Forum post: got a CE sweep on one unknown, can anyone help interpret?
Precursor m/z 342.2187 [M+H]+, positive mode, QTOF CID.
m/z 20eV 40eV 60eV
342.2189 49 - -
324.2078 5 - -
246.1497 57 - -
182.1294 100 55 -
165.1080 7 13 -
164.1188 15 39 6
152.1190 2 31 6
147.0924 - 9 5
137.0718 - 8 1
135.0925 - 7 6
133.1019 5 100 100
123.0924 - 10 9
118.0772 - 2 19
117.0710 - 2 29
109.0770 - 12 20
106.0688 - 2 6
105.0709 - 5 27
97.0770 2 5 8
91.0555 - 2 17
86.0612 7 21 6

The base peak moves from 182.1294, C9H16N3O+, at the lowest energy to 133.1019, C10H13+, at the highest.
Which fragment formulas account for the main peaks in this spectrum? 246.1497 C15H20NO2+, 182.1294 C9H16N3O+, 164.1188 C9H14N3+, 152.1190 C8H14N3+, 133.1019 C10H13+, 118.0772 C9H10+, 117.0710 C9H9+, 109.0770 C6H9N2+. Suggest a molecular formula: C20H27N3O2. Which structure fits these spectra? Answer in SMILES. Cc1nn(C)cc1C1OCCC1NC(=O)Cc1cccc(C(C)C)c1.
